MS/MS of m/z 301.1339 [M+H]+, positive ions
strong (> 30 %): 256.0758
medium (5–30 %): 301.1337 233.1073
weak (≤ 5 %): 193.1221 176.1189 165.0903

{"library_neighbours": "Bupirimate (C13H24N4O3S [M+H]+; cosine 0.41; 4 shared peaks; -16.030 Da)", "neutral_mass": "300.1256", "formula": "C12H20N4O3S", "precursor_ion": "C12H21N4O3S+", "smiles": "CN(C)S(=O)(=O)N1CCCC(c2noc(C3CC3)n2)C1", "name": "3-(5-cyclopropyl-1,2,4-oxadiazol-3-yl)-N,N-dimethylpiperidine-1-sulfonamide", "instrument": "Bruker timsTOF Pro 2", "collision_energy": "20 eV"}
